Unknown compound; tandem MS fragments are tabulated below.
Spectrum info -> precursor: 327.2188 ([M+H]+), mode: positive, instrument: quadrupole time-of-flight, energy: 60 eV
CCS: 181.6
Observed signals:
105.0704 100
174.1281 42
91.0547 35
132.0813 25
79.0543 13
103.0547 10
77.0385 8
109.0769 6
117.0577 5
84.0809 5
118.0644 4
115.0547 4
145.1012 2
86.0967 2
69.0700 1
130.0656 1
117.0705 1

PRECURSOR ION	C19H27N4O+
FORMULA	C19H26N4O
GROUPS	amide, secondary amine, benzene ring, piperidine, pyrazole
SMILES	Cc1cnn(CCNC(C(=O)N2CCCCC2)c2ccccc2)c1
